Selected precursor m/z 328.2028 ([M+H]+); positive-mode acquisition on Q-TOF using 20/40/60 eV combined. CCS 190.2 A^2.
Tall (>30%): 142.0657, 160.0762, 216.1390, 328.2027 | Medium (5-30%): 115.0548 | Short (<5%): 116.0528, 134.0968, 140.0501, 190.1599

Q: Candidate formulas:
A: C19H25N3O2 (+2.6 ppm), C11H30ClN7S (-5.1 ppm), C15H31ClFNO3 (-6.5 ppm), C16H29N3O2S (-7.7 ppm); 28 CHNOPSFCl formulas within 10 ppm
Q: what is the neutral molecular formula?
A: C19H25N3O2
Q: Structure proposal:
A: Cc1noc(C)c1NC(=O)N1CCc2ccc(C(C)(C)C)cc2C1
